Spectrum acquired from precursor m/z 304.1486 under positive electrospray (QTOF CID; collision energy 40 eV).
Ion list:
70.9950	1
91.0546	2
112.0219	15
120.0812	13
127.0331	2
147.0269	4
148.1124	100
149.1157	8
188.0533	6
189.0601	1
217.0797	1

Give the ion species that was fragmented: [M+H]+
Formula: C16H21N3OS
Translate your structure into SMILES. CCN(C)C(C(=O)NCc1csc(C)n1)c1ccccc1
